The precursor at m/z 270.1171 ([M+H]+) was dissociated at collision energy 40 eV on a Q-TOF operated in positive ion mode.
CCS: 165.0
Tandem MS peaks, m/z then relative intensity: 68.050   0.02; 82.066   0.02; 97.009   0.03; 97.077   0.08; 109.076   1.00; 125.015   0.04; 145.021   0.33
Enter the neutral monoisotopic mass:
269.1088
Peak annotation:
145.021 C5H3F2N2O+; 109.076 C6H9N2+; 97.077 C5H9N2+
Formula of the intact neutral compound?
C11H13F2N5O
Structure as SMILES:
C(=O)(NCc1c(C)n[nH]c1C)c1cc(C(F)F)[nH]n1
